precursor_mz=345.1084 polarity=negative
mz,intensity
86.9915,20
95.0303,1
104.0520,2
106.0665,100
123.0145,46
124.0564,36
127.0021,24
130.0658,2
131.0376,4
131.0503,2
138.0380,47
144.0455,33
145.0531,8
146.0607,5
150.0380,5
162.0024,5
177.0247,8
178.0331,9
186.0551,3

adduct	[M-H]-
candidate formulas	C9H21F2N6O2PS (+1.3 ppm), C18H19FN2O2S (+1.6 ppm), C12H21F3N2O4S (-5.0 ppm); 90 CHNOPSFCl formulas within 10 ppm
formula	C18H19FN2O2S
smiles	Cc1ccc(NC(=O)CSCC(=O)N(C)c2ccccc2F)cc1
name	N-(2-fluorophenyl)-N-methyl-2-({[(4-methylphenyl)carbamoyl]methyl}sulfanyl)acetamide
instrument	Bruker timsTOF Pro 2
collision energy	40 eV
ccs	178.7
